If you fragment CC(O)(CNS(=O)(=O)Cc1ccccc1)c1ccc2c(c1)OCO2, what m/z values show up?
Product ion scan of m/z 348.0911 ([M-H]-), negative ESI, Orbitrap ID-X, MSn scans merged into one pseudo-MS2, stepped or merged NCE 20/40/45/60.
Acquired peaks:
strong (>30%): 63.962 78.973 170.028 348.090
medium (5-30%): 61.971 64.970 91.981 155.017
